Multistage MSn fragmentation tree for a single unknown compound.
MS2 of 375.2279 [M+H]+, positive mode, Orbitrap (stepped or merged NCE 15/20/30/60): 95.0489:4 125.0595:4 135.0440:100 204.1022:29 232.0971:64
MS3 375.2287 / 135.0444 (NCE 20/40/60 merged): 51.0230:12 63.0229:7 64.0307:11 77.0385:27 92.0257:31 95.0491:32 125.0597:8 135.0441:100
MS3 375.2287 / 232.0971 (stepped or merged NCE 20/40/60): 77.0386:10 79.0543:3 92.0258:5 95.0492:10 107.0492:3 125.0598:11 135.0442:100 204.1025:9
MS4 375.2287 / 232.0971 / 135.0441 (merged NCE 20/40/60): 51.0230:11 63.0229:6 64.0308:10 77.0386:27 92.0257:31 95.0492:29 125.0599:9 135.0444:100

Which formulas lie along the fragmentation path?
C21H31N2O4+, minus C13H24N2O2 gives C8H7O2+
C21H31N2O4+, minus C8H17NO gives C13H14NO3+, minus C5H7NO gives C8H7O2+
1. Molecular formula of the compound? C21H30N2O4
2. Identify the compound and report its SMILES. COc1ccc(C(=O)N2CCCC2C(=O)NCC2CCOC2C(C)C)cc1
